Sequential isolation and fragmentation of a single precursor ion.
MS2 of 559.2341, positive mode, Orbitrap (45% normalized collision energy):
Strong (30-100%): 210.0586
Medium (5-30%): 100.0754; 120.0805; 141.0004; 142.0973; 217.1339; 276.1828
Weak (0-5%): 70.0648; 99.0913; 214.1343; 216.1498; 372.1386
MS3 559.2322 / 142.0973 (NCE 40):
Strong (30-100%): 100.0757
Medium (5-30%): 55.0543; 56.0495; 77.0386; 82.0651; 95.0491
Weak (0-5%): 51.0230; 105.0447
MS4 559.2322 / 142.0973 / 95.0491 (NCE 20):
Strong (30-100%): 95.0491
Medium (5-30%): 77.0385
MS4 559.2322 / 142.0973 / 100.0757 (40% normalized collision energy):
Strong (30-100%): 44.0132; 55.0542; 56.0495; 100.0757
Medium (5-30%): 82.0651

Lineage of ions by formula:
C26H35N6O6S+, minus C20H23N3O5S gives C6H12N3O+, minus H5N3 gives C6H7O+
C26H35N6O6S+, minus C20H23N3O5S gives C6H12N3O+, minus CH2N2 gives C5H10NO+
Ion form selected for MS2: [M+H]+. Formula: C26H34N6O6S. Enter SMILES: NC(N)=NCCCCC(=O)Nc1ccc(CC(NC(=O)C2CCCN2S(=O)(=O)c2ccccc2)C(=O)O)cc1.
